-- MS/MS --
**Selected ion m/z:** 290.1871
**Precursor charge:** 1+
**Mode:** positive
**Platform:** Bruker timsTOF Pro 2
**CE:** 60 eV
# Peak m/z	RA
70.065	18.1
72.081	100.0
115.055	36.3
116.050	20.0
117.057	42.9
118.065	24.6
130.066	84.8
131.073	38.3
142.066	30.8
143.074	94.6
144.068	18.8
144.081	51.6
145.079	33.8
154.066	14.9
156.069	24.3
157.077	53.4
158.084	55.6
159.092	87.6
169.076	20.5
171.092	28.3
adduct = [M+H]+
neutral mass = 289.1790
formula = C16H23N3O2
smiles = CCOCC(=O)Nc1ccc2ccn(CCN(C)C)c2c1
name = N-{1-[2-(dimethylamino)ethyl]-1H-indol-6-yl}-2-ethoxyacetamide
